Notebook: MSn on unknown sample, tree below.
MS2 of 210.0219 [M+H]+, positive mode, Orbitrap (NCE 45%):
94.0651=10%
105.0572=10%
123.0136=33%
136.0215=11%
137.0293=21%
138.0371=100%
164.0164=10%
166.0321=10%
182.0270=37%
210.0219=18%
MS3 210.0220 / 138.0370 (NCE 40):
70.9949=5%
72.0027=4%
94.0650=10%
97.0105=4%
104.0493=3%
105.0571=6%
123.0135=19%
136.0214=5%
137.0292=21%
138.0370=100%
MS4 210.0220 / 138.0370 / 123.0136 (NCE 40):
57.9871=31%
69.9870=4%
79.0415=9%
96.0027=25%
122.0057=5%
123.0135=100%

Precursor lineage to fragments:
C9H8NO3S+, minus C2O3 gives C7H8NS+, minus CH3 gives C6H5NS+
- Assigned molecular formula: C9H7NO3S
- Molecule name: 2-(furan-2-yl)-5-methyl-1,3-thiazole-4-carboxylic acid
- What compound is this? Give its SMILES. Cc1sc(-c2ccco2)nc1C(=O)O
